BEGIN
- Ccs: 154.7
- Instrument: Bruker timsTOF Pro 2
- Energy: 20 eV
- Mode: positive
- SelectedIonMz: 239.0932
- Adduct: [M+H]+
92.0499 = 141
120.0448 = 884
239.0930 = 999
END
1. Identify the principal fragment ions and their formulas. 92.0499 C6H6N+
2. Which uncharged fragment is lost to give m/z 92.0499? C7H5N3O
3. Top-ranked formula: C13H10N4O
4. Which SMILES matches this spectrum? Cc1ccncc1-c1nc(-c2ccccn2)no1
5. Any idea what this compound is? 4-methyl-3-[3-(pyridin-2-yl)-1,2,4-oxadiazol-5-yl]pyridine
